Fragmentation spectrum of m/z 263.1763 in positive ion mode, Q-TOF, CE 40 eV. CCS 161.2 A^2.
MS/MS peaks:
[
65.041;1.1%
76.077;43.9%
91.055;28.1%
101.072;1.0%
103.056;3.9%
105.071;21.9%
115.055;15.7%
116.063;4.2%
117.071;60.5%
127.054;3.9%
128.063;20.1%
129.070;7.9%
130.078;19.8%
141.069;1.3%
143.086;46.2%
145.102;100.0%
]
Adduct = [M+H]+
Diagnostic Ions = 91.055 = benzyl/tropylium
Formula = C15H22N2O2
Groups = alcohol, urea, benzene ring
Smiles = OCCCNC(=O)NCC1(C)Cc2ccccc2C1
